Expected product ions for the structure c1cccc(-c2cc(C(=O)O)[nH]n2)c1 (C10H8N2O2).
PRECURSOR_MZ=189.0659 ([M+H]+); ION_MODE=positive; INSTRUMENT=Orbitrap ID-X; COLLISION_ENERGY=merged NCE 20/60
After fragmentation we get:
INTENSE (over 30%): 116.0492 189.0657. MODERATE (5 to 30%): 89.0383 115.0540 171.0553. FAINT (up to 5%): 77.0383 91.0539 95.0488.
